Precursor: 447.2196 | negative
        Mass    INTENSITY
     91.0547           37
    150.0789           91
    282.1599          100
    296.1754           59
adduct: [M-H]-
formula: C26H29FN4O2
smiles: C1Cc2c(nc(C(C)C)n(CC(=O)NCc3ccc(F)cc3)c2=O)CN1Cc1ccccc1
instrument: Orbitrap ID-X
collision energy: NCE 60%
